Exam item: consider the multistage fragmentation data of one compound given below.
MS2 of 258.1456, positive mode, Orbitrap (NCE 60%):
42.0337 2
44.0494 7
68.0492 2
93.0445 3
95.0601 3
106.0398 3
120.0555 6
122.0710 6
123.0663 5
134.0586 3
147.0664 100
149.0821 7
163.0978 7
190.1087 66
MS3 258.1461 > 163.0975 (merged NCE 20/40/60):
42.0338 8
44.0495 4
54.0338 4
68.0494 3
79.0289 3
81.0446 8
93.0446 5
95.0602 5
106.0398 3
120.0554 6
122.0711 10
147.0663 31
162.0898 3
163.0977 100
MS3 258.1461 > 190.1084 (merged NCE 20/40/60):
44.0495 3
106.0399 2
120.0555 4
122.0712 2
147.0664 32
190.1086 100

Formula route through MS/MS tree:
C12H16N7+ -(C3H4N2)-> C9H12N5+
Ion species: [M+H]+. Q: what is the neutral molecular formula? C12H15N7. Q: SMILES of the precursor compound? Cc1nc(NCCn2cccn2)c2cnn(C)c2n1.
